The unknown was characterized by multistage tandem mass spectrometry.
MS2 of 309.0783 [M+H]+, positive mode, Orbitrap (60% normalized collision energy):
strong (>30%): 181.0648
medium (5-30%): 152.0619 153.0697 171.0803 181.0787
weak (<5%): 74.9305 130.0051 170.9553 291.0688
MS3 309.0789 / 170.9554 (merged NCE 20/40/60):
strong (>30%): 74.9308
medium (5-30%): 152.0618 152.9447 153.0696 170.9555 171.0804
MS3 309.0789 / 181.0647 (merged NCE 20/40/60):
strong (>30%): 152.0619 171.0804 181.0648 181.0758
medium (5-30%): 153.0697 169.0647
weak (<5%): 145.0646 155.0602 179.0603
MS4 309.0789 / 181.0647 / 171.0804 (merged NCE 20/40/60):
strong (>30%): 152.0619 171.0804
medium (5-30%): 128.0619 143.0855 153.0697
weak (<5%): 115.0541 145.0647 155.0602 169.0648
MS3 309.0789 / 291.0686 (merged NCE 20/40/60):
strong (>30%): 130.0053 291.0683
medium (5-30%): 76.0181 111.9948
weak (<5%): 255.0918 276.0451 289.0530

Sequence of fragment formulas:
C18H14ClN2O+, minus C5H5ClN2 gives C13H9O+
C18H14ClN2O+, minus H2O gives C18H12ClN2+
- Composition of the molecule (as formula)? C18H13ClN2O
- Candidate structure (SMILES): O=C(Nc1ccc(Cl)cn1)c1ccc2c3c(cccc13)CC2
